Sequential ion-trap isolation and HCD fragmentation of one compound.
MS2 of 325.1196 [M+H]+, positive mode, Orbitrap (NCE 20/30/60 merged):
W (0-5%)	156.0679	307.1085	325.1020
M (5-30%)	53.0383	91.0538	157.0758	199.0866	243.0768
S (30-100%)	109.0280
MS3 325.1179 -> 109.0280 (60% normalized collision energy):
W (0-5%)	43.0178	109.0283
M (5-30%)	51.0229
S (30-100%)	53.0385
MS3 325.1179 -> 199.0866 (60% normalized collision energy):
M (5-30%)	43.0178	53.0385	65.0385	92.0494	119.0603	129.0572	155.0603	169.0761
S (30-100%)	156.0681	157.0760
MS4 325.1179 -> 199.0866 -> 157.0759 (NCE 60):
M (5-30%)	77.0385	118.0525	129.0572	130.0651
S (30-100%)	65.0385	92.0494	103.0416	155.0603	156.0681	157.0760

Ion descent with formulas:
C18H17N2O4+ -(C12H12N2O2)-> C6H5O2+
C18H17N2O4+ -(C6H6O3)-> C12H11N2O+ -(C2H2O)-> C10H9N2+
Formula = C18H16N2O4
Smiles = Cc1ccc(C(=O)Nc2ccccc2NC(=O)c2ccc(C)o2)o1
